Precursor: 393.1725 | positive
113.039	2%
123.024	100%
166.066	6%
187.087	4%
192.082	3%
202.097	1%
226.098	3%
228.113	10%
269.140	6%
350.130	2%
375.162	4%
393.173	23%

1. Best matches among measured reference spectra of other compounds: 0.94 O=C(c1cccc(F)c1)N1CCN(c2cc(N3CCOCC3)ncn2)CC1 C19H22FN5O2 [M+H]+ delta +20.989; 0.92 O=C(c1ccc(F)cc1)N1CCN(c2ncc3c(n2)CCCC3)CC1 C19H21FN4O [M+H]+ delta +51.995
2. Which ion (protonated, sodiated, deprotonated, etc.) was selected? [M+H]+
3. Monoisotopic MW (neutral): 392.1649
4. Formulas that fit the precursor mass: C11H26F2N6O5S (-0.3 ppm), C22H21FN4O2 (+0.9 ppm), C14H25FN6O4S (+2.6 ppm), C14H25F5N4OS (-4.3 ppm); 58 CHNOPSFCl formulas within 5 ppm
5. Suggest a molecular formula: C22H21FN4O2
6. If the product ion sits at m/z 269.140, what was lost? C7H5FO
7. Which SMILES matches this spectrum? c1cc(-c2ccc(N3CCN(C(=O)c4cccc(F)c4)CC3)nn2)ccc1OC
8. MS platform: Orbitrap ID-X
9. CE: 45% (normalized)
